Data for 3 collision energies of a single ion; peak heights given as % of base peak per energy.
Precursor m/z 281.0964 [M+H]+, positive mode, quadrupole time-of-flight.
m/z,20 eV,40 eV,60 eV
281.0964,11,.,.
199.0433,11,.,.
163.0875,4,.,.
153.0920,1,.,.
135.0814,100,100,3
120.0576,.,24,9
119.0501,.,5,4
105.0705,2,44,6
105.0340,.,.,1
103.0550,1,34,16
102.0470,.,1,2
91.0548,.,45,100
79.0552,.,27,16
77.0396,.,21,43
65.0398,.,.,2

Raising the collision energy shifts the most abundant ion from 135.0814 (C9H11O+) to 91.0548 (C7H7+).
- Annotated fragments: 199.0433 C9H11O3S+, 135.0814 C9H11O+, 120.0576 C8H8O+, 105.0705 C8H9+, 103.0550 C8H7+, 91.0548 C7H7+, 77.0396 C6H5+
- What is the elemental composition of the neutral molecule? C13H16N2O3S
- Deduced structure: COc1cc(S(=O)(=O)n2cnc(C)c2)c(C)cc1C
